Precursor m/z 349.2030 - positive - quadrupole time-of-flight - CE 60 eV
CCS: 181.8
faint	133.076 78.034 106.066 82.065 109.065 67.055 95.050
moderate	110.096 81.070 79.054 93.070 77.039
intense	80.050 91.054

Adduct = [M+H]+
Formula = C21H24N4O
Groups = tertiary amine, benzene ring, pyrrolidine
Name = 5-[(3aS,6aS)-2-[(1H-pyrrol-3-yl)methyl]-octahydrocyclopenta[c]pyrrol-3a-yl]-3-benzyl-1,2,4-oxadiazole
Smiles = c1ccc(Cc2noc(C34CCCC3CN(Cc3cc[nH]c3)C4)n2)cc1
